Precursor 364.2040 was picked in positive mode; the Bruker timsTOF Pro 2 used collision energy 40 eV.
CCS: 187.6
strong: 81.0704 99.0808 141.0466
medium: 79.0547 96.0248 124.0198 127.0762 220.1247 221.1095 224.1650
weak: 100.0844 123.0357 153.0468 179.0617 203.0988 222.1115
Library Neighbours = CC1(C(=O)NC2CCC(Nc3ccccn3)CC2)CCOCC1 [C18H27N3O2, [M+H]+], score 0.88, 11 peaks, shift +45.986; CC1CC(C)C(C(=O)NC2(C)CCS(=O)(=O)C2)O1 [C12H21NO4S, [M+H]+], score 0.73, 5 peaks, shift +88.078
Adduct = [M+H]+
Formula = C19H26FN3O3
Precursor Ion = C19H27FN3O3+
Fragments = 141.0466 C6H6FN2O+; 99.0808 C6H11O+; 81.0704 C6H9+
Smiles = CC1(C(=O)NCC2CCCC2NC(=O)c2ccc(F)cn2)CCOCC1
